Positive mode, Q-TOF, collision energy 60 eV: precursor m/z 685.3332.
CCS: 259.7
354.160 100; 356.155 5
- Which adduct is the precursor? [2M+Na]+
- What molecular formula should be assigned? C18H25N3OS
- Connectivity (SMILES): Cc1nc(SC(C)C(=O)N2CCCCCC2)c(C#N)c(C)c1C
- What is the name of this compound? 2-{[1-(azepan-1-yl)-1-oxopropan-2-yl]sulfanyl}-4,5,6-trimethylpyridine-3-carbonitrile
